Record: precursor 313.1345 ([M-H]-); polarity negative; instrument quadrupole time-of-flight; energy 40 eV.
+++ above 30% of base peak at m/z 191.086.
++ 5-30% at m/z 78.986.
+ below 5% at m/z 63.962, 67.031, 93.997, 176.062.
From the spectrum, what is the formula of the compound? C13H22N4O3S. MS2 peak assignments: 191.086 C7H15N2O2S-; 93.997 CH4NO2S-; 78.986 CH3O2S-. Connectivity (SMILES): N1(C(=O)C(C)n2cccn2)CCCC(CNS(C)(=O)=O)C1. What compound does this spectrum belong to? N-({1-[2-(1H-pyrazol-1-yl)propanoyl]piperidin-3-yl}methyl)methanesulfonamide.
